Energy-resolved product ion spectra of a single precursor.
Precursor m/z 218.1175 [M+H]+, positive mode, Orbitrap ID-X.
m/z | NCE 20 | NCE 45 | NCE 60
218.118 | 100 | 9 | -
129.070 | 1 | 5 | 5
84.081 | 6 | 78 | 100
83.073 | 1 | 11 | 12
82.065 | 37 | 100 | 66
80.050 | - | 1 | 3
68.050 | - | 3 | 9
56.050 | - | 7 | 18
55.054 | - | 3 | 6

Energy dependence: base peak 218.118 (C13H16NO2+) at low CE -> 84.081 (C5H10N+) at high CE.
- Top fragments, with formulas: 84.081 C5H10N+, 83.073 C5H9N+, 82.065 C5H8N+, 56.050 C3H6N+
- Which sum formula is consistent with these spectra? C13H15NO2
- Compound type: Organoheterocyclic compounds > Indolizidines
- Which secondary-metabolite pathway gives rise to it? Alkaloids / Lysine alkaloids
- Report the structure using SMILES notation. C1(=O)C=C2C=CC3CC2(O1)C1CCCCN31
- Reference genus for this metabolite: Flueggea
